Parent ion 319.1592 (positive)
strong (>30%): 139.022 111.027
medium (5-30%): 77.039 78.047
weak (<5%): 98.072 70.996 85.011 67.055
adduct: [M+H]+
formula: C16H22N4OS
fragments: 139.022 C7H7OS+, 111.027 C6H7S+
smiles: c1(C)sc(C)cc1C(=O)N1CCCC(n2nc(C)nc2C)C1
instrument: Bruker timsTOF Pro 2
collision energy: 60 eV
ccs: 175.6
